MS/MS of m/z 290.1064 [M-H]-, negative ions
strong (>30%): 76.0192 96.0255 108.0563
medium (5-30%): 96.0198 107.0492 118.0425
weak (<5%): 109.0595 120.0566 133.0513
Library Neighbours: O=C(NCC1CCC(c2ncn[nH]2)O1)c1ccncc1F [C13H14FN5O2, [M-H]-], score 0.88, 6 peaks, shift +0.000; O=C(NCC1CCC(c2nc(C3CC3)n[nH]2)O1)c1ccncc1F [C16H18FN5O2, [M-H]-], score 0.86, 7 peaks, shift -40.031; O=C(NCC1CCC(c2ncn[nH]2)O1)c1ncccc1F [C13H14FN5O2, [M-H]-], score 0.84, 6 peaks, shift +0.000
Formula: C13H14FN5O2
Groups: amide, pyridine, aryl fluoride
Smiles: [nH]1ncnc1C1OCCC1CNC(=O)c1ncccc1F
Instrument: Bruker timsTOF Pro 2
Collision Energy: 60 eV
Ccs: 166.4
